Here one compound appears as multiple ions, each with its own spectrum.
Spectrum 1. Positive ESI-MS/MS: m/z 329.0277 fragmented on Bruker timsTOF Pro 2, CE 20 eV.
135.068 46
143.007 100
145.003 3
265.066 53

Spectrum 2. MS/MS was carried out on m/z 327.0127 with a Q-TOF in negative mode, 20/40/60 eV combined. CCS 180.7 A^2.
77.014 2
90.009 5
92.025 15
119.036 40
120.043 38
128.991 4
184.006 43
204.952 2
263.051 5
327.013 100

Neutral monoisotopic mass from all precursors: 328.0204 from 329.0277 as [M+H]+, 328.0200 from 327.0127 as [M-H]-.
{"formula": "C12H10ClFN4O2S", "fragments": "from the [M+H]+ precursor, 143.007 C7H5ClF+", "smiles": "Cn1cc(C#N)c(NS(=O)(=O)Cc2ccc(Cl)c(F)c2)n1"}
